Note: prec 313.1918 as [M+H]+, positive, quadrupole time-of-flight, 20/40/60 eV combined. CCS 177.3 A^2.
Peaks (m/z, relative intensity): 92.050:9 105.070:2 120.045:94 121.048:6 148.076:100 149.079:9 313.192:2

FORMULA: C19H24N2O2
SMILES: Cc1cccc(CC(CO)NC(=O)c2cc[nH]c2C2CCC2)c1
